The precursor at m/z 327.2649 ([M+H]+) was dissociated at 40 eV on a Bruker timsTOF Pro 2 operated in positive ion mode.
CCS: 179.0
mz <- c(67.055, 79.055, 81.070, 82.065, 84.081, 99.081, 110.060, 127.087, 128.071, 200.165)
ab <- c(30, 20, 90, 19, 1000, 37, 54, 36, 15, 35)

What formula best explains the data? C18H34N2O3
Detected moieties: urea, piperidine
So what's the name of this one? N-(3,3-dimethylbutan-2-yl)-4-[(oxan-2-yl)methoxy]piperidine-1-carboxamide
Structure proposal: CC(NC(=O)N1CCC(OCC2CCCCO2)CC1)C(C)(C)C
